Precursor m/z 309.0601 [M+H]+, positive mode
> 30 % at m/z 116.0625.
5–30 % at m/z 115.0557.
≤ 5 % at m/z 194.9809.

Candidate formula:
C14H17BrN2O
Note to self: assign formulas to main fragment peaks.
116.0625 C9H8+, 115.0557 C9H7+
In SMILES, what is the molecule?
NC1CCN(C(=O)C2(c3cccc(Br)c3)CC2)C1
Compound:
(3S)-1-[1-(3-bromophenyl)cyclopropanecarbonyl]pyrrolidin-3-amine
Which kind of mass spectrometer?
Bruker timsTOF Pro 2
Collision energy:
40 eV
Collision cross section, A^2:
162.1
